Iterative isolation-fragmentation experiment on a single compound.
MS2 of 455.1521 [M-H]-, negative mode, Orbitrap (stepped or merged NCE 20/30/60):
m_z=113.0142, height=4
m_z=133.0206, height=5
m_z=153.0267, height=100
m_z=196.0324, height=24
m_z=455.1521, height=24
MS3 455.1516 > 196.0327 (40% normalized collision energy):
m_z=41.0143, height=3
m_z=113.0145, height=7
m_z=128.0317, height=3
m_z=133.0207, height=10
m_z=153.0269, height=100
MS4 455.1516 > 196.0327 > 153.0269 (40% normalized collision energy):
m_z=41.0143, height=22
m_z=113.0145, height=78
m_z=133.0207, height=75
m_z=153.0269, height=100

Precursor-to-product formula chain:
C23H21F2N4O4- -(C15H17NO3)-> C8H4F2N3O- -(CHNO)-> C7H3F2N2-
Question: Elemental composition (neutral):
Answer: C23H22F2N4O4
Question: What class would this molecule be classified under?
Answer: Benzenoids > Benzene and substituted derivatives > Anilides
Question: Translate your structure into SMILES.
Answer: C1CC(CC(=O)O)CCC1c1ccc(NC(=O)c2nnc(Nc3ccc(F)c(F)c3)o2)cc1
